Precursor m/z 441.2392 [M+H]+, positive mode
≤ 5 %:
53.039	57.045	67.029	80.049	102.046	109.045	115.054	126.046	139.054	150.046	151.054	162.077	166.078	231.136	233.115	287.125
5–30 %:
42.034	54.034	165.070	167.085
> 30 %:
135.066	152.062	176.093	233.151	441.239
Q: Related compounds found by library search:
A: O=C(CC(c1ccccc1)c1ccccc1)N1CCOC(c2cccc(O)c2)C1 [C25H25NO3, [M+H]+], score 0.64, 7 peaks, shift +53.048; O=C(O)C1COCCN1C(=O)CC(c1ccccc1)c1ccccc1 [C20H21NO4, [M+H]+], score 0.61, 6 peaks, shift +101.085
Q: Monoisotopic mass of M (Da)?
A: 440.2325
Q: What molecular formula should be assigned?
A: C26H28N6O
Q: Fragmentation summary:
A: 233.151 C11H17N6+, 176.093 C8H10N5+, 167.085 C13H11+, 165.070 C13H9+, 135.066 C6H7N4+
Q: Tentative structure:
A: Cc1nnc2ccc(N3CCCN(C(=O)CC(c4ccccc4)c4ccccc4)CC3)nn12
Q: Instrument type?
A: Orbitrap ID-X, MSn scans merged into one pseudo-MS2
Q: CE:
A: merged NCE 20/40/60
